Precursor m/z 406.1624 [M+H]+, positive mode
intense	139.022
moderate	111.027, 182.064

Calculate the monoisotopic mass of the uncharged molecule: 405.1545. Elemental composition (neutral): C20H27N3O2S2. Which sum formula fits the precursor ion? C20H28N3O2S2+. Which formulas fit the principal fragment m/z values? 182.064 C9H12NOS+; 139.022 C7H7OS+; 111.027 C6H7S+. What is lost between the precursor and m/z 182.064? C11H16N2OS. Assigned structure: Cc1scc(C(=O)NCCN2CCN(C(=O)c3csc(C)c3C)CC2)c1C. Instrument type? Bruker timsTOF Pro 2. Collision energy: 60 eV. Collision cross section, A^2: 207.6.
